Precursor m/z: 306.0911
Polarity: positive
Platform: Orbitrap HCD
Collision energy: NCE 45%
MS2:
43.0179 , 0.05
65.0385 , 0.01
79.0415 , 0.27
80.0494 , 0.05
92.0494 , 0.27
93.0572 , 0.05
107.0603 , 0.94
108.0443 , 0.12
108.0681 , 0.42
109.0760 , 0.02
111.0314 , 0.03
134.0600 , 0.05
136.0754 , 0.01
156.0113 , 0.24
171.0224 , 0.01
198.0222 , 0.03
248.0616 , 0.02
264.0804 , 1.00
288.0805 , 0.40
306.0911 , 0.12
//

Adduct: [M+H]+
Neutral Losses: C2H2O (ketene) to 264.0804
Formula: C14H15N3O3S
Smiles: CC(=O)Nc1ccc(S(=O)(=O)NCc2cccnc2)cc1
